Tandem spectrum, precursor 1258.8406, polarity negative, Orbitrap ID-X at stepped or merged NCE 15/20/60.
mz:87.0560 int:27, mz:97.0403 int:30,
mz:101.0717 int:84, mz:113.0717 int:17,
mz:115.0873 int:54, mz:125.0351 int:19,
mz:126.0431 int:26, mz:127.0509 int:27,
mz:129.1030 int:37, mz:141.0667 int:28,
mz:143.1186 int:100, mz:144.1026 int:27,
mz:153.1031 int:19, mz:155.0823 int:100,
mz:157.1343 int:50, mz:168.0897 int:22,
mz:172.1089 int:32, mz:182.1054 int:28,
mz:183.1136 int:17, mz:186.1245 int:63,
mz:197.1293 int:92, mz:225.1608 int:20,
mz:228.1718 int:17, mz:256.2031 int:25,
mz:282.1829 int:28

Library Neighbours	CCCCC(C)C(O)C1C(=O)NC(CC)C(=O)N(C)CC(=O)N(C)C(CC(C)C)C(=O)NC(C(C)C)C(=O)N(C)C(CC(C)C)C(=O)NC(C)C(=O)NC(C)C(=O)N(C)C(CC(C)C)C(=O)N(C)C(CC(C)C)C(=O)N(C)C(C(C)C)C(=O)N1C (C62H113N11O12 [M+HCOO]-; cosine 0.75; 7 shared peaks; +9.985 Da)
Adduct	[M+HCOO]-
Formula	C63H111N11O12
Smiles	OC(C(C)CC=CC=C)C1C(=O)NC(CC)C(=O)N(C)CC(=O)N(C)C(CC(C)C)C(=O)NC(C(C)C)C(=O)N(C)C(CC(C)C)C(=O)NC(C)C(=O)NC(C)C(=O)N(C)C(CC(C)C)C(=O)N(C)C(CC(C)C)C(=O)N(C)C(C(C)C)C(=O)N1C
Name	Voclosporin
